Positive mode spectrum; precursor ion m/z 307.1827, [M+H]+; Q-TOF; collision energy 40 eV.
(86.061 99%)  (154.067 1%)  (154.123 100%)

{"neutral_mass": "306.1744", "candidate_formulas": "C9H22N8O4 (-3.2 ppm), C17H23FN2O2 (+3.5 ppm), C12H26N4O3S (+9.3 ppm); 21 CHNOPSFCl formulas within 10 ppm", "formula": "C17H23FN2O2", "fragments": "154.123 C9H16NO+, 86.061 C4H8NO+", "name": "4-cyclopentyl-N-(3-fluoro-5-methylphenyl)morpholine-3-carboxamide", "smiles": "Cc1cc(F)cc(NC(=O)C2COCCN2C2CCCC2)c1"}
